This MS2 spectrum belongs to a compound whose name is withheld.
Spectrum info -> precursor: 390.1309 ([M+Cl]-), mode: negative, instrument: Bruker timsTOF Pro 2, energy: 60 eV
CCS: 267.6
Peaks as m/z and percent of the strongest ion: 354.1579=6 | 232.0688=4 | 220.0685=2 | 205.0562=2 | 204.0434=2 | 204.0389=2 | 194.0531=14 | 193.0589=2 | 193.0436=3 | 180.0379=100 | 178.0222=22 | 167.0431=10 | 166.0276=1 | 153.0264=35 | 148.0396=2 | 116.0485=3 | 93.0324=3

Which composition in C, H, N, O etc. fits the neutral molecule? C19H19F2N5
Best-matching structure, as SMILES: CN1CCC(CNc2ncnc3cc(F)c(F)cc23)C1c1cccnc1
